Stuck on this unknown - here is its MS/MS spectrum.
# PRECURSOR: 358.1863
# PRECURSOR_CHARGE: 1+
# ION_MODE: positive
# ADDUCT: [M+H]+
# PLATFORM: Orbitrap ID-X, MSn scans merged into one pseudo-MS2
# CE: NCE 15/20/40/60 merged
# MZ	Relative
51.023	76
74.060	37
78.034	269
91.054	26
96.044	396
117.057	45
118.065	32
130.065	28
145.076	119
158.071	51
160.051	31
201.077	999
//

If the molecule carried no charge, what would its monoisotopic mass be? 357.1801. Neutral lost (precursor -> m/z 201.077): C8H15NO2. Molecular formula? C18H23N5O3. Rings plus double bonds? 10. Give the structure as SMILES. Cc1cc(NC(=O)N2CCOC3(CCCOC3)C2)n(-c2ccccn2)n1.
